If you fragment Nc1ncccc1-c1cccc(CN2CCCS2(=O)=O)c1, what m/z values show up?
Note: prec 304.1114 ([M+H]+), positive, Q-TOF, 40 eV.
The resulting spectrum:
168.0686	278	C11H8N2+
182.0841	31	C12H10N2+
183.0922	999	C12H11N2+
212.1187	81	C13H14N3+
CCS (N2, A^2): 166.8
